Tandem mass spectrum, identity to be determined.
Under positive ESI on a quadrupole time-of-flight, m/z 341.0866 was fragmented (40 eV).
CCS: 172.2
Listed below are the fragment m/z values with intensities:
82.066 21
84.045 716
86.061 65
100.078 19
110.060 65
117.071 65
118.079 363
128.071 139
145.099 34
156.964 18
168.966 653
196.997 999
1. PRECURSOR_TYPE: [M+H]+
2. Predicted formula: C15H21BrN2O2
3. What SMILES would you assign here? CC(C)(NC(=O)CC1CNCCO1)c1ccc(Br)cc1
4. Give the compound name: N-[2-(4-bromophenyl)propan-2-yl]-2-(morpholin-2-yl)acetamide
